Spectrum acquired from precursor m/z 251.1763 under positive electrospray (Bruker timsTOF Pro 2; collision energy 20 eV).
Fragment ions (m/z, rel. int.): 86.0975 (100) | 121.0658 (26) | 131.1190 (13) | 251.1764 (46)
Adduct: [M+H]+
Formula: C14H22N2O2
Precursor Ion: C14H23N2O2+
Fragments: 131.1190 C6H15N2O+; 121.0658 C8H9O+; 86.0975 C5H12N+
Groups: amide, phenol, tertiary amine, benzene ring
Smiles: CCN(CC)CC(=O)NC(C)c1cccc(O)c1
Name: 2-(diethylamino)-N-[1-(3-hydroxyphenyl)ethyl]acetamide
